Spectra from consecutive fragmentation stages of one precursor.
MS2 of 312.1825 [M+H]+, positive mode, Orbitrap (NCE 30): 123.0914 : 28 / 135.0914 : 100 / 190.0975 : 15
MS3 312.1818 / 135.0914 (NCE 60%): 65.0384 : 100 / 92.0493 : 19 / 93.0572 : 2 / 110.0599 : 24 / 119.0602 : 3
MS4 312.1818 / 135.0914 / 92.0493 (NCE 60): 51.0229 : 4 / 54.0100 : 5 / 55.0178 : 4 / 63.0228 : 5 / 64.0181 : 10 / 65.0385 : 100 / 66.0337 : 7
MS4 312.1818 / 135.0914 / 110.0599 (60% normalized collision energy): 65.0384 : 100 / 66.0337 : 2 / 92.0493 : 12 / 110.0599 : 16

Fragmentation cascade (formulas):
C17H22N5O+, minus C9H11N3O gives C8H11N2+, minus C2H5N gives C6H6N+
formula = C17H21N5O
smiles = CN(C)c1ncccc1CNC(=O)c1ncnc2c1CCCC2
